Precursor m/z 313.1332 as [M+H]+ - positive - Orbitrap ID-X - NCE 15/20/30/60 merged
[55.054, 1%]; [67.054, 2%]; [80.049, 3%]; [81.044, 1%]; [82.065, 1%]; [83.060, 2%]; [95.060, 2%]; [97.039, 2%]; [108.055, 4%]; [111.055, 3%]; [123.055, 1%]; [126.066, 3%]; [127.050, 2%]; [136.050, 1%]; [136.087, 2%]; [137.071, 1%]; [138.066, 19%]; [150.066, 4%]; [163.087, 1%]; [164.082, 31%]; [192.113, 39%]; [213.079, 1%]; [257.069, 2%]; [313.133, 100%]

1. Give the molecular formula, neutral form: C13H20N4O3S
2. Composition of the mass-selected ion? C13H21N4O3S+
3. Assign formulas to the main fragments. 192.113 C10H14N3O+, 164.082 C8H10N3O+, 150.066 C7H8N3O+, 138.066 C6H8N3O+, 126.066 C5H8N3O+, 111.055 C5H7N2O+, 108.055 C5H6N3+
4. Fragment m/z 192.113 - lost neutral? C3H7NO2S
5. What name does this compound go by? N-[1-(3-methoxypyrazin-2-yl)piperidin-3-yl]cyclopropanesulfonamide
6. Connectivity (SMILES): COc1nccnc1N1CCCC(NS(=O)(=O)C2CC2)C1
